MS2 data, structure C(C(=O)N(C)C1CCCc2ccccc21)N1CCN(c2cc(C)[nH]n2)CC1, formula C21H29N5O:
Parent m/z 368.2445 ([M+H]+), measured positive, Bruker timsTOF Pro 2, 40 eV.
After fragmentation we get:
strong (>30%): 131.0860 [C10H11+] 179.1296 [C9H15N4+]
medium (5-30%): 91.0548 [C7H7+] 124.0875 [C6H10N3+] 136.0875 [C7H10N3+] 164.1061 [C10H14NO+] 238.1669 [C11H20N5O+]
weak (<5%): 70.0657 [C4H8N+] 98.0718 [C4H8N3+] 116.0623 [C9H8+] 129.0702 [C10H9+]
